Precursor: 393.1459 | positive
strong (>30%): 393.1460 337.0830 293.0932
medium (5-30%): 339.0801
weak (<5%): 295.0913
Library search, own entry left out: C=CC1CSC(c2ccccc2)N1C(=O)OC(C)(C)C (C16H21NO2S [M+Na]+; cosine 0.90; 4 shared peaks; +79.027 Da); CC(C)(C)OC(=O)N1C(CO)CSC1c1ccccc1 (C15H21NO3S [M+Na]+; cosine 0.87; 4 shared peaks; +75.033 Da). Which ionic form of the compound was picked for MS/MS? [M+Na]+. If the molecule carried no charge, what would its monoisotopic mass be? 370.1562. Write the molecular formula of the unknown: C17H26N2O5S. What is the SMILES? C1CN(C(=O)OC(C)(C)C)CCC1NS(=O)(=O)c1ccc(OC)cc1. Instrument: Bruker timsTOF Pro 2. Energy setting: 20 eV. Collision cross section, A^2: 191.7.
